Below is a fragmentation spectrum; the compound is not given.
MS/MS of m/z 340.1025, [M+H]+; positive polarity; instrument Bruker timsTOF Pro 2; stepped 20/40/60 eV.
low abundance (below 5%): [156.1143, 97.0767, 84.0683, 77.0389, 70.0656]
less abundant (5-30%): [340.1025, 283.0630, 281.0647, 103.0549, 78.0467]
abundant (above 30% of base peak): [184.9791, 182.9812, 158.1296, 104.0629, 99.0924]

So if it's [M+H]+, the molecule itself is 340.1025 - 1.0073 = 339.0952 Da.
Elemental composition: C15H22BrN3O, +1.8 ppm, RDBE 6.
What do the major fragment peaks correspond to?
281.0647 C13H18BrN2+, loss of C2H5NO
182.9812 C8H8Br+, loss of C7H15N3O
158.1296 C7H16N3O+, loss of C8H7Br
104.0629 C8H8+, loss of C7H15BrN3O
103.0549 C8H7+, loss of C7H16BrN3O
99.0924 C5H11N2+, loss of C10H12BrNO
97.0767 C5H9N2+, loss of C10H14BrNO
78.0467 C6H6+, loss of C9H17BrN3O
70.0656 C4H8N+, loss of C11H15BrN2O
This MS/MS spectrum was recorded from CC(c1ccc(Br)cc1)N1CCN(CCC(N)=O)CC1, which has the formula C15H22BrN3O.
Be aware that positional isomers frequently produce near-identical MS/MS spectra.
